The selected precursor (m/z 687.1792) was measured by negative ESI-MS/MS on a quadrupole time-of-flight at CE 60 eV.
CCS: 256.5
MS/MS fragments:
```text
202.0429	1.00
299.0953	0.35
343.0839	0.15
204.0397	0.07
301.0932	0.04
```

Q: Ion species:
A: [2M-H]-
Q: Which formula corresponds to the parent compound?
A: C18H17ClN2O3
Q: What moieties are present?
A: carboxylic acid, amide, benzene ring, pyridine, pyrrolidine, aryl chloride
Q: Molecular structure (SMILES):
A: O=C(O)C1CCN(C(=O)c2cc(C3CC3)nc3ccc(Cl)cc23)C1
Q: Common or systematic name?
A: 1-(6-chloro-2-cyclopropylquinoline-4-carbonyl)pyrrolidine-3-carboxylic acid
